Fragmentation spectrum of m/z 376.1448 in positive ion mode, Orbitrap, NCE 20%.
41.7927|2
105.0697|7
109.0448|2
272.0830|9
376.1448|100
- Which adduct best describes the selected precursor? [M+H]+
- Formula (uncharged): C22H18FN3O2
- Precursor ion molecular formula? C22H19FN3O2+
- Characteristic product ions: 109.0448 = fluorobenzyl
- Suggested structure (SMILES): O=c1c2ncccc2n(Cc2ccccc2F)c(=O)n1CCc1ccccc1
